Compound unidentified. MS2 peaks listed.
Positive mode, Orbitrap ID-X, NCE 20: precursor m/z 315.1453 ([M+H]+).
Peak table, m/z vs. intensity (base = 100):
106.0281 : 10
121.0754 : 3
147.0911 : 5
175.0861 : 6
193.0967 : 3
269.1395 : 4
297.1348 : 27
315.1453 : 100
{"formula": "C16H18N4O3", "smiles": "Cn1cc(C2CC(C(=O)O)CN(C(=O)c3ccncc3)C2)cn1"}
